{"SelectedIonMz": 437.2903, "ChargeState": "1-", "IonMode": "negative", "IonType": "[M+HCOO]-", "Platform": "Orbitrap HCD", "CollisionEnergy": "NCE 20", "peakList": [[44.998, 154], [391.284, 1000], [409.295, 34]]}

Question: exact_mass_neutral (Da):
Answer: 392.2927
Question: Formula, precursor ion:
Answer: C25H41O6-
Question: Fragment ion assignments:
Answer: 391.284 C24H39O4-; 44.998 CHO2-
Question: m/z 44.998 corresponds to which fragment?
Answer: CHO2-
Question: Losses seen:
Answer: CH2O2 (formic acid from the adduct) to 391.284
Question: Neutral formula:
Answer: C24H40O4
Question: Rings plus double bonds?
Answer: 5
Question: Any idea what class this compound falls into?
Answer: Steroids and steroid derivatives / Bile acids, alcohols and derivatives
Question: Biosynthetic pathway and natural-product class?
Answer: Terpenoids; Steroids
Question: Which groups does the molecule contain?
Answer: carboxylic acid, alcohol, steroid-type tetracycle
Question: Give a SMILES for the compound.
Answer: OC1CCC2(C)C(C1)CC(O)C1C2CCC2(C)C(C(C)CCC(=O)O)CCC12
